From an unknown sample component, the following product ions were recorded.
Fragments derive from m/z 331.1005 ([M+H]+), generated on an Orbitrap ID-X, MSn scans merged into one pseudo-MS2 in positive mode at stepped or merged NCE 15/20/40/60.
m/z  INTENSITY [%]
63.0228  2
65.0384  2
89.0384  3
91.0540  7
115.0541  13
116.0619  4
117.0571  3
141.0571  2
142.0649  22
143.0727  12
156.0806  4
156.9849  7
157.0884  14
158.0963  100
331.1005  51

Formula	C18H16ClFN2O
Smiles	Cc1cc2cc(CNC(=O)c3c(F)cccc3Cl)ccc2n1C
